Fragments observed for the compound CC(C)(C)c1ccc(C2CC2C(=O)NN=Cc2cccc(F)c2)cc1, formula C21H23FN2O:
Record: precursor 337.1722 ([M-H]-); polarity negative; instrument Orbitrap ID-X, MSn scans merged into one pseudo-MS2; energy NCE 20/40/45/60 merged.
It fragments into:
41.9980 114 CNO-
89.0395 202 C7H5-
107.0303 36 C7H4F-
109.0455 145
137.0515 104 C7H6FN2-
173.1332 434 C13H17-
199.1123 31 C14H15O-
337.1720 999 C21H22FN2O-
